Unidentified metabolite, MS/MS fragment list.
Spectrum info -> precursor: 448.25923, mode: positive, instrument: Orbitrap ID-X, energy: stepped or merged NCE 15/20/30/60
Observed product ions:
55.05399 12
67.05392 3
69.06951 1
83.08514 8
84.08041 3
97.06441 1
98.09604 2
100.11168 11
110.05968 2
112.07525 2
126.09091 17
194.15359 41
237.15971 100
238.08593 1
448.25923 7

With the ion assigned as [M+H]+, the free molecule has mass 448.25923 - 1.0073 = 447.2520.
For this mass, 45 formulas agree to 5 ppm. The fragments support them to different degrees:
C27H33N3O3 -0.5 ppm, 100%
C22H34ClN7O +1.4 ppm, 100%
C21H34N7O2P +1.8 ppm, 100%
C20H33N9OS -2.1 ppm, 100%
C21H39Cl2N5O -2.7 ppm, 100%
Tie-break: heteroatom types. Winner C27H33N3O3 (-0.5 ppm, RDBE 13); runner-up C22H34ClN7O needs more element kinds.
So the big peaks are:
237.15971 C13H21N2O2+, loss of C14H13NO
194.15359 C12H20NO+, loss of C15H14N2O2
126.09091 C7H12NO+, loss of C20H22N2O2
100.11168 C6H14N+, loss of C21H20N2O3
55.05399 C4H7+, loss of C23H27N3O3
Which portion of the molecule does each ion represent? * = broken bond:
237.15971 *C(=O)N1CCC(C(=O)N2CCC(C)CC2)CC1
194.15359 *CCC(CC*)C(=O)N1CCC(C)CC1
126.09091 *C(=O)N1CCC(C)CC1
100.11168 *N1CCC(C)CC1
Match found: C27H33N3O3 / CC1CCN(C(=O)C2CCN(C(=O)Nc3cccc(-c4ccc5c(c4)CCO5)c3)CC2)CC1
